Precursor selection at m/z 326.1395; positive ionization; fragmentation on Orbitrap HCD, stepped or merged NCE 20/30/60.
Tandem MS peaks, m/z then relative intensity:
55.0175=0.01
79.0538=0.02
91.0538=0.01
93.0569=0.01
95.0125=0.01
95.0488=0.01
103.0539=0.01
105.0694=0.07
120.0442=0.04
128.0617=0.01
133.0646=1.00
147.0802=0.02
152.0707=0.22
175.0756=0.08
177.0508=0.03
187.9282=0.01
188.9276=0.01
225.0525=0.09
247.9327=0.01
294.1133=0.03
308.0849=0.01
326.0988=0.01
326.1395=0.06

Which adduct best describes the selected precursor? [M+H]+
State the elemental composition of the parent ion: C19H20NO4+
Note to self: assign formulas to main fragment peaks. 175.0756 C11H11O2+; 152.0707 C8H10NO2+; 133.0646 C9H9O+
What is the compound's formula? C19H19NO4
Based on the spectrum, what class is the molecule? Benzene and substituted derivatives
Deduced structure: C(=O)(OC)c1ccc(NC(=O)CCc2ccc3c(c2)CCO3)cc1
